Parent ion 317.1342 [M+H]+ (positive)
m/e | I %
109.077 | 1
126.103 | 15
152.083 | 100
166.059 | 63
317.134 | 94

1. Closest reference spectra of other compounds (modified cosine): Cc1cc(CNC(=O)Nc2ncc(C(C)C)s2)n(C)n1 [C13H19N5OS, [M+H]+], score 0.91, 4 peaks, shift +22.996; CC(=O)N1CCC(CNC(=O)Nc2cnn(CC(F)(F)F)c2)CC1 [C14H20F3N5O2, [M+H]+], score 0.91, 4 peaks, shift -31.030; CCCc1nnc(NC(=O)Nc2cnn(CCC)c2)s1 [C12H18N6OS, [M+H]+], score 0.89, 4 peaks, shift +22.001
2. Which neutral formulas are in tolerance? C9H17ClN10O (-1.9 ppm), C11H20ClF3N4O (-2.7 ppm), C12H15F3N6O (+3.1 ppm), C11H17FN6O4 (-8.2 ppm); 52 CHNOPSFCl formulas within 10 ppm
3. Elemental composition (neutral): C12H15F3N6O
4. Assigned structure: Cc1nn(C)c(C)c1NC(=O)Nc1ccn(CC(F)(F)F)n1
5. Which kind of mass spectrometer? Bruker timsTOF Pro 2
6. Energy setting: 20 eV
